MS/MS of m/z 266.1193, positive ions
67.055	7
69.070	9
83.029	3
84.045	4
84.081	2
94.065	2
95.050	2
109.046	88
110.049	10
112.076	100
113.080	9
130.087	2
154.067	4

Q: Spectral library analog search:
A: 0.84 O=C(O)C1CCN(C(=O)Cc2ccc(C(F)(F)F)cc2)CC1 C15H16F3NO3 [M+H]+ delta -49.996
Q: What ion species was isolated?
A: [M+H]+
Q: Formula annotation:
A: C14H16FNO3
Q: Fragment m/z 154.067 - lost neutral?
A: C6H8O2
Q: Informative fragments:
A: 109.046 = fluorobenzyl
Q: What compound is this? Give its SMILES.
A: O=C(Cc1ccccc1F)NC1CCC(C(=O)O)C1
Q: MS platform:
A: Bruker timsTOF Pro 2
Q: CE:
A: 40 eV
Q: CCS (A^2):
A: 156.9
